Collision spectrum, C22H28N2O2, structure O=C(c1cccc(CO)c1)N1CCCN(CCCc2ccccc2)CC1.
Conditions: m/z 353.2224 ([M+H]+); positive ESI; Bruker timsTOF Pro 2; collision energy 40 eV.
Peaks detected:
> 30 % at m/z 135.0446 [C8H7O2+].
5–30 % at m/z 192.1025 [C11H14NO2+] / 107.0496 [C7H7O+] / 89.0392 [C7H5+].
≤ 5 % at m/z 310.1811 [C20H24NO2+].
